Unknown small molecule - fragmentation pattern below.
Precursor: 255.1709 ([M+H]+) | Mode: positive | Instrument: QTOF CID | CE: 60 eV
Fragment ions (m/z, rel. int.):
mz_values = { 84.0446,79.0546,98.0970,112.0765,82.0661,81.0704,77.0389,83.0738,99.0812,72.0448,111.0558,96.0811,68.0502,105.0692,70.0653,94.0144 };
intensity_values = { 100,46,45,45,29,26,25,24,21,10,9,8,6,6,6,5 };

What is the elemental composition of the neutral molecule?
C13H22N2O3
Groups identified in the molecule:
amide, lactam
Inferred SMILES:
N(C(=O)C1CC(=O)N(CC)C1)C1(C)CCOC1C
